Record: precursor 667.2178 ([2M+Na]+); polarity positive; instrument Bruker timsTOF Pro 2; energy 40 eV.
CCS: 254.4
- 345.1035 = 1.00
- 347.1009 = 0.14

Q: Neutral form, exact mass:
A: 322.1140
Q: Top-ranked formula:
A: C19H18N2OS
Q: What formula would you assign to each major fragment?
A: 345.1035 C19H18N2NaOS+
Q: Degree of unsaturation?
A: 12
